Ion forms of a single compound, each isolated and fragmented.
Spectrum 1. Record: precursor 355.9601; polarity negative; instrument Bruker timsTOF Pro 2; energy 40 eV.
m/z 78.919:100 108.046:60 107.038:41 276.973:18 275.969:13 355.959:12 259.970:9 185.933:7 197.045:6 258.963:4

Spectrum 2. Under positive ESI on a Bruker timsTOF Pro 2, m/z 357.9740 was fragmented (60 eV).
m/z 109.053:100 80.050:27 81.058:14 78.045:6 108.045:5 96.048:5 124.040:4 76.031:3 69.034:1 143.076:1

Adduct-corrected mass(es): 356.9674 from 355.9601 as [M-H]-, 356.9667 from 357.9740 as [M+H]+.
formula: C13H12BrNO4S
fragments: from the [M-H]- precursor, 108.046 C6H6NO-, 107.038 C6H5NO-, 78.919 Br-
smiles: COc1ccc(Br)cc1S(=O)(=O)Nc1cccc(O)c1
